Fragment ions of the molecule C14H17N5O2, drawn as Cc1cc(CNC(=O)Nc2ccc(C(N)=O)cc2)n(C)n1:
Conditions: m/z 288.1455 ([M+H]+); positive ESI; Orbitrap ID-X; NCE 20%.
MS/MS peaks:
```text
97.076  83
109.076  50
120.044  38
137.071  3
146.024  5
152.082  32
163.050  14
271.119  100
288.146  80
```
